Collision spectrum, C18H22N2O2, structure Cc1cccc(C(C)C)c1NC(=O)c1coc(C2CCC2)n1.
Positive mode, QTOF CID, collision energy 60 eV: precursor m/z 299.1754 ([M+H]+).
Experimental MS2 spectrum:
ProductMz height
77.040 18
91.055 46
93.058 19
94.030 22
94.066 22
96.045 34
122.024 42
122.061 57
130.065 36
143.073 24
150.056 59
158.097 100
CCS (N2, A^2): 175.0
